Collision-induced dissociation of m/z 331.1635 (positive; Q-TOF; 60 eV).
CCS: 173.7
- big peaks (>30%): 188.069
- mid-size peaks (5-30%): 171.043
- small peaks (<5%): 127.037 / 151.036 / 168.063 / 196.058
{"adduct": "[M+H]+", "neutral_mass": "330.1555", "precursor_ion": "C16H22F3N2O2+", "fragments": "188.069 C9H9F3N+, 171.043 C9H6F3+", "formula": "C16H21F3N2O2", "rdbe": "6", "groups": "amide; benzene ring; trifluoromethyl", "smiles": "CC(=O)NC(C)(C(=O)NCC(C)C)c1cccc(C(F)(F)F)c1"}
